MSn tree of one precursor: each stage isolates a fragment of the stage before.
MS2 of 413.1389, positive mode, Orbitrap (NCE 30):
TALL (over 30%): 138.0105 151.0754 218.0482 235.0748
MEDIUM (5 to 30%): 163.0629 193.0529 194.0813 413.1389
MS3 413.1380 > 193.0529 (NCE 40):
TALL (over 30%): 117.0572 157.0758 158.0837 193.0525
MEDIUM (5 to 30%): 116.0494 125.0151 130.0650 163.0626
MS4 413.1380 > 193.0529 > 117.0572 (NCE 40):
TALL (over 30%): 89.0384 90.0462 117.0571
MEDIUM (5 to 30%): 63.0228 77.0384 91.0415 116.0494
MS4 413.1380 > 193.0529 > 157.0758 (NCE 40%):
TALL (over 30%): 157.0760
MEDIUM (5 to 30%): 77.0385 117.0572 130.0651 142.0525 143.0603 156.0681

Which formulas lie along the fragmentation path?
C21H22ClN4O3+ -(C11H12N2O3)-> C10H10ClN2+ -(C2H3ClN)-> C8H7N+
C21H22ClN4O3+ -(C11H12N2O3)-> C10H10ClN2+ -(ClH)-> C10H9N2+
{"adduct": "[M+H]+", "formula": "C21H21ClN4O3", "smiles": "COc1ccc(CC(=O)NN=Cc2c(C)nn(-c3ccccc3)c2Cl)cc1OC"}
